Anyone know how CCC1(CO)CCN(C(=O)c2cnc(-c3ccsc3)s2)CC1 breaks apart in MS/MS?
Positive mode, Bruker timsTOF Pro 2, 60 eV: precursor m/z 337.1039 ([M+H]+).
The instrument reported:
strong (>30%): 165.9789 126.9680 167.9945
medium (5-30%): 110.0065 291.0624 122.0064 181.0022 96.0819
